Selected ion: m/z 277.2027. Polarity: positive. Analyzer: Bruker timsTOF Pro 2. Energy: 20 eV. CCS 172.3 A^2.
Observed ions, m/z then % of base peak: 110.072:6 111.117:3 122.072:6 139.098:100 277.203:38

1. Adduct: [M+H]+
2. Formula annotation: C15H24N4O
3. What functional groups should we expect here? amide
4. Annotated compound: 1-[3-(5-methyl-1H-1,2,4-triazol-3-yl)azetidin-1-yl]-2-(2-methylcyclohexyl)ethan-1-one
5. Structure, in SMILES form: Cc1nc(C2CN(C(=O)CC3CCCCC3C)C2)n[nH]1
